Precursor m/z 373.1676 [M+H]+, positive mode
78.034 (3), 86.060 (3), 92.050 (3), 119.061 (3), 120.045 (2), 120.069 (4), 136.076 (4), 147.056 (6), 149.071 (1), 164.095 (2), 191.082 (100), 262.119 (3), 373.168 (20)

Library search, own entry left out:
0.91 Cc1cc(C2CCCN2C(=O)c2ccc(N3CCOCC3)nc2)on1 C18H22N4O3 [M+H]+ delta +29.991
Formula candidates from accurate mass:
C19H21FN4O3 (+1.5 ppm), C13H30Cl2N6S (-7.1 ppm), C16H31Cl2FN2S (+9.2 ppm), C15H32O6S2 (-10.0 ppm); 83 CHNOPSFCl formulas within 10 ppm
Anyone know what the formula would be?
C19H21FN4O3
Top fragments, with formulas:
136.076 C8H10NO+; 120.069 C7H8N2+; 119.061 C7H7N2+
Contained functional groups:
amide, benzene ring, pyridine, morpholine, aryl fluoride
Best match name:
N-(3-fluorophenyl)-2-{N-methyl-1-[6-(morpholin-4-yl)pyridin-3-yl]formamido}acetamide
Structural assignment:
CN(CC(=O)Nc1cccc(F)c1)C(=O)c1ccc(N2CCOCC2)nc1
Instrument:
Bruker timsTOF Pro 2
Energy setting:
stepped 20/40/60 eV
Collision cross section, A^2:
198.0
